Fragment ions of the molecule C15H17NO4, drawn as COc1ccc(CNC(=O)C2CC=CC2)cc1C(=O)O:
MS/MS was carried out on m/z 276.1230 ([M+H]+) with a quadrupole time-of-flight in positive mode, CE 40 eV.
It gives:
ABUNDANT [30-100%]: [133.0288	165.0549]
LESS ABUNDANT [5-30%]: [77.0394	105.0344]
LOW ABUNDANCE [0-5%]: [132.0432	164.0703]
